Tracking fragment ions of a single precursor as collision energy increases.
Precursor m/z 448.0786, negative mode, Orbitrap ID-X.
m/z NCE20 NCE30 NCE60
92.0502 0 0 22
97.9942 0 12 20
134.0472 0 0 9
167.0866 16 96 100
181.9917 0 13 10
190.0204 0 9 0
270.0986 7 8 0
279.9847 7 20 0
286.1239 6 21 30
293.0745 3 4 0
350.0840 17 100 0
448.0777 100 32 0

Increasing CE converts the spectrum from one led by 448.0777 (C23H18N3O3S2-) to one led by 167.0866 (C13H11-).
adduct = [M-H]-
formula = C23H19N3O3S2
smiles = O=C(Nc1ccc(S(=O)(=O)Nc2nccs2)cc1)C(c1ccccc1)c1ccccc1
